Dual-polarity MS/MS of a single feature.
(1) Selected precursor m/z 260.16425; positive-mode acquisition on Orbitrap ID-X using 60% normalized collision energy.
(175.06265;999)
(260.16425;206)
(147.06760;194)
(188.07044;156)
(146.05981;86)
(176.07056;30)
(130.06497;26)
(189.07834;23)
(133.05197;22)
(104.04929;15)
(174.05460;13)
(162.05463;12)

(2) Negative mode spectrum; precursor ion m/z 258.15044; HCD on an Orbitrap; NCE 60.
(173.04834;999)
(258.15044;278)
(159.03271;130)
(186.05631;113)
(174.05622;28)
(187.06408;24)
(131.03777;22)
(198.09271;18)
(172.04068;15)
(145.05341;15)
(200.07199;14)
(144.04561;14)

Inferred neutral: 259.1570 from 260.16425 as [M+H]+, 259.1577 from 258.15044 as [M-H]-
formula: C16H21NO2
fragments: from the [M+H]+ precursor, 188.07044 C11H10NO2+, 175.06265 C10H9NO2+, 147.06760 C9H9NO+, 146.05981 C9H8NO+
class: Organoheterocyclic compounds > Quinolines and derivatives
name: 2-HEPTYL-3-HYDROXY-4-QUINOLONE
smiles: Oc1c(CCCCCCC)[nH]c2ccccc2c1=O
